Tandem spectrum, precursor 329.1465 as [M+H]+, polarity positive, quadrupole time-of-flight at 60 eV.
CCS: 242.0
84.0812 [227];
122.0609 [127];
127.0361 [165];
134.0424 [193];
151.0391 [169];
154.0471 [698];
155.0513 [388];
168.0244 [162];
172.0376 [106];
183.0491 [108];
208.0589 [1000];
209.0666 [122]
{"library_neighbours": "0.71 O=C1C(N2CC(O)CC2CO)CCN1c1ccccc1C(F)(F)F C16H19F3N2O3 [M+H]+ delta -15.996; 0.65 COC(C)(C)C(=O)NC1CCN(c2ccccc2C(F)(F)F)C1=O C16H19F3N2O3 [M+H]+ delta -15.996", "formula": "C16H19F3N2O2", "smiles": "O=C1C(NC2CCOCC2)CCN1c1ccccc1C(F)(F)F"}
